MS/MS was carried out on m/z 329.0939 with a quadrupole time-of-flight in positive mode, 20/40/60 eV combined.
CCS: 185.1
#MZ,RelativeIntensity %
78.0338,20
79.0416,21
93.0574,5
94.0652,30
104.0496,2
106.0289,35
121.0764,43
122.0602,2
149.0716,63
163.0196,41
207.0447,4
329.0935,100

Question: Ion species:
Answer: [M+H]+
Question: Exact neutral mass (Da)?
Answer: 328.0859
Question: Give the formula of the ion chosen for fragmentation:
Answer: C17H14FN2O4+
Question: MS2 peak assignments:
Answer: 163.0196 C9H4FO2+, 121.0764 C7H9N2+, 106.0289 C6H4NO+, 79.0416 C5H5N+, 78.0338 C5H4N+
Question: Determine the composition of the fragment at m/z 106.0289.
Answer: C6H4NO+
Question: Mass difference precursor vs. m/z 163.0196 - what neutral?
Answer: C8H10N2O2
Question: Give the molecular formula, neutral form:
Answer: C17H13FN2O4
Question: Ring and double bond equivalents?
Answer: 12
Question: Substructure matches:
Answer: ester, amide, benzene ring, pyridine, furan, aryl fluoride
Question: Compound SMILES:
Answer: O=C(NCCOC(=O)c1cc2cc(F)ccc2o1)c1ccncc1
